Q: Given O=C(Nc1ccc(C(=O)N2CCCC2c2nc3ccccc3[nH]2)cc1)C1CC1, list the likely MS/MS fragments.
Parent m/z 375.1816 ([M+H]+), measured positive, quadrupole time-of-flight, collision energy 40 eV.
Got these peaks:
high (> 30 %): m/z 188.071	120.045
mid (5–30 %): m/z 171.092	121.029
low (≤ 5 %): m/z 119.061	92.050
